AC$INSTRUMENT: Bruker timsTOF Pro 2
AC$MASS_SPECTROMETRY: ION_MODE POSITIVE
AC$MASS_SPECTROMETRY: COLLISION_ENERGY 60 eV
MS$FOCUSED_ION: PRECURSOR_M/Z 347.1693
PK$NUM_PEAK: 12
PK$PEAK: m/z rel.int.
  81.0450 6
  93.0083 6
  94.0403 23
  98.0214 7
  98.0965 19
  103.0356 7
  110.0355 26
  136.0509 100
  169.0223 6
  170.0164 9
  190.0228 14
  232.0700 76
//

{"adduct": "[M+H]+", "neutral_mass": "346.1617", "precursor_ion": "C15H22F3N4O2+", "fragments": "232.0700 C9H9F3N3O+; 190.0228 C6H3F3N3O+; 136.0509 C6H6N3O+; 98.0965 C6H12N+; 94.0403 C4H4N3+", "formula": "C15H21F3N4O2", "rdbe": "6", "groups": "amide; alcohol; aniline nitrogen; pyrazole; trifluoromethyl", "smiles": "FC(F)(F)C1CC(C)Nc2c(C(=O)N(C)C3CCCC3O)cnn21"}
